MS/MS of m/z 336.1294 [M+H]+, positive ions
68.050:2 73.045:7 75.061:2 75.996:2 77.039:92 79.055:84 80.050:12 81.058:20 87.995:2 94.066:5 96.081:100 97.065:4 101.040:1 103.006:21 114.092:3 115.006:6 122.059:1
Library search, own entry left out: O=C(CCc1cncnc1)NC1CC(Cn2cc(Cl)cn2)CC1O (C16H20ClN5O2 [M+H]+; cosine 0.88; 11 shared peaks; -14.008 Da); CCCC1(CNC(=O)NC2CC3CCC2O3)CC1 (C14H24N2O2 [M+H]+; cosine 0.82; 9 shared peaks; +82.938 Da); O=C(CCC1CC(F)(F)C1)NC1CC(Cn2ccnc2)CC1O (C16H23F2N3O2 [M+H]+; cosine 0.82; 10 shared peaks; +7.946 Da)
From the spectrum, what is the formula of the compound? C14H20ClF2N3O2
Assign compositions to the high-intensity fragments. 103.006 C3H4ClN2+, 97.065 C6H9O+, 96.081 C6H10N+, 81.058 C5H7N+, 73.045 C4H6F+
RDB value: 5
Contained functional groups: amide; alcohol; pyrazole; aryl chloride
Identify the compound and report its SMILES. CCC(F)(F)CC(=O)NC1CC(Cn2cc(Cl)cn2)CC1O
Putative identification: rac-N-[(1R,2R)-4-[(4-chloro-1H-pyrazol-1-yl)methyl]-2-hydroxycyclopentyl]-3,3-difluoropentanamide
MS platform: Bruker timsTOF Pro 2
Which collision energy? 60 eV
Collision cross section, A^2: 173.8
